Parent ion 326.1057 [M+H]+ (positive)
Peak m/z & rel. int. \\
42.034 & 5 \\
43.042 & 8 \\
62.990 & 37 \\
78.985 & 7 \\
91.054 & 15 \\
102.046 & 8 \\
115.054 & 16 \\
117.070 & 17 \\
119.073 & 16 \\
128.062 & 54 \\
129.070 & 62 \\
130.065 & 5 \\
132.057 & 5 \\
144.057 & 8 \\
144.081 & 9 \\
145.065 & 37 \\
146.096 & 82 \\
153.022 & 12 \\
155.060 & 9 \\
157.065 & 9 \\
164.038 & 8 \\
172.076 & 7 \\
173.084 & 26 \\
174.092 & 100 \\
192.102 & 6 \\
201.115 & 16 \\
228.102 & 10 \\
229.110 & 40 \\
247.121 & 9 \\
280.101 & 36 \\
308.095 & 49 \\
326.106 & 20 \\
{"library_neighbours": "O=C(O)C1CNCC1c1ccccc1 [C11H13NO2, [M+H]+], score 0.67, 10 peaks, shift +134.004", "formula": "C15H19NO5S", "groups": "carboxylic acid; amide; sulfone; benzene ring; pyrrolidine", "smiles": "CC(C(=O)N1CC(C(=O)O)C(c2ccccc2)C1)S(C)(=O)=O", "instrument": "Orbitrap ID-X, MSn scans merged into one pseudo-MS2", "collision_energy": "stepped or merged NCE 20/30/40/60"}
